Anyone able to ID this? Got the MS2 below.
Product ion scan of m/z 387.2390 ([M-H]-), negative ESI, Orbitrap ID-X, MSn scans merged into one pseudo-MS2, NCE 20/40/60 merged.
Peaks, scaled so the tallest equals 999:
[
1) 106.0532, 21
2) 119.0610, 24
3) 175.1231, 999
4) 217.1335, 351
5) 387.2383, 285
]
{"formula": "C21H32N4O3", "smiles": "CC(=O)Nc1ccc(C(=O)NCCCN2CCOCC2)c(N2CCCCC2)c1", "name": "4-ACETAMIDO-N-[3-(MORPHOLIN-4-YL)PROPYL]-2-(PIPERIDIN-1-YL)BENZAMIDE"}
